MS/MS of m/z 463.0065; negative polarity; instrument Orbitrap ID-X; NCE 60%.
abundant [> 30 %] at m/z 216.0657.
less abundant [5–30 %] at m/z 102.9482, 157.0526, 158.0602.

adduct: [M+Cl]-
formula: C20H17BrN2O4
fragments: 216.0657 C12H10NO3-
smiles: c1c(C(=O)OC)nc2ccc(C)cc2c1OCC(=O)Nc1ccc(Br)cc1
